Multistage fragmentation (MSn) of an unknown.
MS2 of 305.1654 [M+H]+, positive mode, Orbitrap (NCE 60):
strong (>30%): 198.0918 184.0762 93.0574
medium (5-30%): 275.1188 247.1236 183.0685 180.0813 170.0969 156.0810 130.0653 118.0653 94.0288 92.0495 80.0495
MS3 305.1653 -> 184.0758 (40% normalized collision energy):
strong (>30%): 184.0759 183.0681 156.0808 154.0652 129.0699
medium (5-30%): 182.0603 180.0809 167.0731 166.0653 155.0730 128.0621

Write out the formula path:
C20H21N2O+ -(C8H11N)-> C12H10NO+
- Best-fit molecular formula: C20H20N2O
- Chemical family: Pyridines and derivatives
- Elucidated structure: CCC1CC(=Cc2cccnc2)C(=O)C(=Cc2cccnc2)C1
